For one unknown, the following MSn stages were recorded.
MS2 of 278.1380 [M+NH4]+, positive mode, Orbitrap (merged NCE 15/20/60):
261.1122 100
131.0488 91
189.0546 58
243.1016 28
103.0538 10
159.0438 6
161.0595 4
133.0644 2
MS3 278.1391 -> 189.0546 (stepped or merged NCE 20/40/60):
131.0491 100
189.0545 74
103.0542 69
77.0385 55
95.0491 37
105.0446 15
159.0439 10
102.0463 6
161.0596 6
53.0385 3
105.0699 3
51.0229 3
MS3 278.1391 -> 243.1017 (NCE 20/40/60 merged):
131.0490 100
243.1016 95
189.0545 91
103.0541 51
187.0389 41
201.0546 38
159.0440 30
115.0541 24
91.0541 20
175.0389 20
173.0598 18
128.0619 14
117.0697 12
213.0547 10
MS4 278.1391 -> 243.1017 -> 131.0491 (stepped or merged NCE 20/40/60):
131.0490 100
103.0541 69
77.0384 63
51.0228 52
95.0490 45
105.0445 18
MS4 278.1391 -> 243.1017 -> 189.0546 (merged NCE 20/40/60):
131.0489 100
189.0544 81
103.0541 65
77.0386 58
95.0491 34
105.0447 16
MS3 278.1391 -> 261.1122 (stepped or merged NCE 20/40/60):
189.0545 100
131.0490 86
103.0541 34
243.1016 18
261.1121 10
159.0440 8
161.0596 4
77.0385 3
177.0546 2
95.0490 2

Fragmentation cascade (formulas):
C15H20NO4+ -(C4H11NO)-> C11H9O3+
C15H20NO4+ -(H5NO)-> C15H15O3+ -(C6H8O2)-> C9H7O+
C15H20NO4+ -(H5NO)-> C15H15O3+ -(C4H6)-> C11H9O3+
C15H20NO4+ -(H3N)-> C15H17O4+
- Which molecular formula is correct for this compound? C15H16O4
- Into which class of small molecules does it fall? Phenylpropanoids and polyketides / Coumarins and derivatives
- Which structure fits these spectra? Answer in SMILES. COc1ccc2ccc(=O)oc2c1CC(=O)C(C)C
- Name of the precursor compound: Isomeranzin
